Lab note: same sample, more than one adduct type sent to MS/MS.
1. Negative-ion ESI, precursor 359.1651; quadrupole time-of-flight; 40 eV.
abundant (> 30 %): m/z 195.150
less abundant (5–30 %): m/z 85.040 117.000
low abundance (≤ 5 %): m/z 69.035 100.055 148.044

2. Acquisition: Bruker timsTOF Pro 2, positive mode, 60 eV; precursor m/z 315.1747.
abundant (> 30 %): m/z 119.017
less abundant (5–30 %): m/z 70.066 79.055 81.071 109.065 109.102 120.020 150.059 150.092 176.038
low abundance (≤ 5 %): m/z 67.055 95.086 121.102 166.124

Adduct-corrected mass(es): 314.1669 from 359.1651 as [M+HCOO]-; 314.1674 from 315.1747 as [M+H]+.
1. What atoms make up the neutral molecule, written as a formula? C15H26N2O3S
2. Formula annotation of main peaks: from the [M+HCOO]- precursor, 195.150 C11H19N2O-, 117.000 C4H5O2S-, 85.040 C3H5N2O-
3. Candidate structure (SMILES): S1(=O)(=O)CCC(N(C)C(=O)NCC(C)(C)C2=CCCC2)C1
